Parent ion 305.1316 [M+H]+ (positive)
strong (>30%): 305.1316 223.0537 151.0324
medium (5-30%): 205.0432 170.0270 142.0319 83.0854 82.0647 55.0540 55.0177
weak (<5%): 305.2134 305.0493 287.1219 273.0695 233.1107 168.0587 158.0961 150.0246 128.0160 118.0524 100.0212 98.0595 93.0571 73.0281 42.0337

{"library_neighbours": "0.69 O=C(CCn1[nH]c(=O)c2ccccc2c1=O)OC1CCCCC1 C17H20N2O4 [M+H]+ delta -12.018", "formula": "C16H20N2O2S", "fragments": "223.0537 C10H11N2O2S+; 205.0432 C10H9N2OS+; 151.0324 C7H7N2S+; 55.0540 C4H7+; 55.0177 C3H3O+", "smiles": "O=C(O)CCSc1nc2ccccc2n1C1CCCCC1", "instrument": "Orbitrap ID-X", "collision_energy": "merged NCE 20/30/45/60"}
